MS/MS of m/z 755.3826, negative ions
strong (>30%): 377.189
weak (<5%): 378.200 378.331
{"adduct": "[2M-H]-", "formula": "C23H26N2O3", "rdbe": "12", "instrument": "Bruker timsTOF Pro 2", "collision_energy": "20 eV", "ccs": "289.7"}
